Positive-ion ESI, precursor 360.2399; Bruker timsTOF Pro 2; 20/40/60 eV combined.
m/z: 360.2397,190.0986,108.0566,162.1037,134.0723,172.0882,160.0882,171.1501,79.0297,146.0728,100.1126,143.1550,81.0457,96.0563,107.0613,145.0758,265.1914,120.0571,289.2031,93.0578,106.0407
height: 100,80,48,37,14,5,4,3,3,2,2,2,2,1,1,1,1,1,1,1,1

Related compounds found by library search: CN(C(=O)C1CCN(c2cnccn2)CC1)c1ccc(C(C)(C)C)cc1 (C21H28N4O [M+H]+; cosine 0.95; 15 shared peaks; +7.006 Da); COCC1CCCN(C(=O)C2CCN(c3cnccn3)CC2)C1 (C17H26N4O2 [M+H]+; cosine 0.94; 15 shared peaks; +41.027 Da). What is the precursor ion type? [M+H]+. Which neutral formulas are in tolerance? C10H31FN9O2P (+1.1 ppm), C19H29N5O2 (+1.4 ppm), C16H33ClF3N3 (+3.1 ppm), C13H31F2N5O4 (-5.0 ppm), C14H29F4N5O (+5.0 ppm); 20 CHNOPSFCl formulas within 10 ppm. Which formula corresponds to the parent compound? C19H29N5O2. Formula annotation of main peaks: 190.0986 C10H12N3O+, 162.1037 C9H12N3+, 108.0566 C5H6N3+. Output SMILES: CC(C)CN1CCN(C(=O)C2CCN(c3cnccn3)CC2)C(C)C1=O. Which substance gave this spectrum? 3-methyl-1-(2-methylpropyl)-4-[1-(pyrazin-2-yl)piperidine-4-carbonyl]piperazin-2-one.
